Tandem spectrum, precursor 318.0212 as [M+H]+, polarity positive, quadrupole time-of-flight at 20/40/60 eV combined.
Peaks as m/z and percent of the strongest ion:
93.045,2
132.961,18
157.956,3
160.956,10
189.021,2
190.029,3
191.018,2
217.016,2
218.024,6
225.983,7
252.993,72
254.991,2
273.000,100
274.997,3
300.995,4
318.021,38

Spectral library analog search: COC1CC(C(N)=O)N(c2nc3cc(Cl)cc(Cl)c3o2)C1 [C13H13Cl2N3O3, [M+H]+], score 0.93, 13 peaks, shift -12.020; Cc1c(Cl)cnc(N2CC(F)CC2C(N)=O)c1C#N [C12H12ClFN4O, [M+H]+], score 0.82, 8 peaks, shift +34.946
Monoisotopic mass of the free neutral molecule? 317.0134
Empirical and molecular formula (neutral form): C12H10Cl2FN3O2
Peak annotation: 300.995 C12H8Cl2FN2O2+, 273.000 C11H8Cl2FN2O+, 252.993 C11H7Cl2N2O+
Compute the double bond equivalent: 8
Connectivity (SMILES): NC(=O)C1CC(F)CN1c1nc2cc(Cl)cc(Cl)c2o1
